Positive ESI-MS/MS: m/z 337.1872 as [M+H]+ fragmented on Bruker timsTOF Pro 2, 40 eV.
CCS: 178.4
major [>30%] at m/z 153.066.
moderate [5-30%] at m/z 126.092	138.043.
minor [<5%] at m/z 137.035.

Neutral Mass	336.1798
Precursor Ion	C16H25N4O4+
Fragments	153.066 C7H9N2O2+, 138.043 C6H6N2O2+, 126.092 C7H12NO+
Formula	C16H24N4O4
Rdbe	7
Groups	amide, methoxy, pyrrolidine, pyrazole
Smiles	CNC(=O)C12CCOCC1CN(C(=O)c1c(C)nn(C)c1OC)C2
